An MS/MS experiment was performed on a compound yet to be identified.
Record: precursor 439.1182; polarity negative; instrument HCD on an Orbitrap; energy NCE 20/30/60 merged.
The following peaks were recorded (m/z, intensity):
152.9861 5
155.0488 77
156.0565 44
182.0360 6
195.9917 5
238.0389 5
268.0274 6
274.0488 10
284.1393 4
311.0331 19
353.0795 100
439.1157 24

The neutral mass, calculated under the [M-H]- assumption, is 439.1182 + 1.0073 = 440.1255 Da.
Of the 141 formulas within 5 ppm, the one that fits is C22H21ClN4O4 (+0.8 ppm, RDBE 14).
Can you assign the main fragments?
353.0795 C18H14ClN4O2-, loss of C4H6O2
311.0331 C15H8ClN4O2-, loss of C7H12O2
238.0389 C10H9ClN3O2-, loss of C12H11NO2
195.9917 C7H3ClN3O2-, loss of C15H17NO2
182.0360 C10H4N3O-, loss of C12H16ClNO3
156.0565 C9H6N3-, loss of C13H14ClNO4
Substructure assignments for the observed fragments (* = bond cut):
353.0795 *n1ccc2c(-c3noc(-c4cnc(OC(C)C)c(Cl)c4)n3)cccc21
311.0331 *Oc1ncc(-c2nc(-c3cccc4c3ccn4*)no2)cc1Cl
238.0389 *c1noc(-c2cnc(OC(C)C)c(Cl)c2)n1
195.9917 *Oc1ncc(-c2nc(*)no2)cc1Cl
So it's CC(C)Oc1ncc(-c2nc(-c3cccc4c3ccn4CCCC(=O)O)no2)cc1Cl, which fits C22H21ClN4O4.
